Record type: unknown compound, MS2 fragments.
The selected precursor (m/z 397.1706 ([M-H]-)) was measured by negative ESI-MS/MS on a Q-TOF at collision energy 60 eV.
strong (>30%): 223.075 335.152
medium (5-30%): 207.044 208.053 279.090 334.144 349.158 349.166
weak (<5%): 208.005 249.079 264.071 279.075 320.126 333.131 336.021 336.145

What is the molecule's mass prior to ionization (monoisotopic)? 398.1776
What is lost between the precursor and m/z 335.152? C2H6S
Proposed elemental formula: C21H26N4O2S
Rings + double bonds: 11
Which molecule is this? N-[2-ethyl-2-(methylsulfanyl)butyl]-3-{1-methyl-2-oxo-1H,2H,4H-imidazo[4,5-b]pyridin-6-yl}benzamide
Annotation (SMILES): CCC(CC)(CNC(=O)c1cccc(-c2c[nH]c3nc(=O)n(C)c-3c2)c1)SC
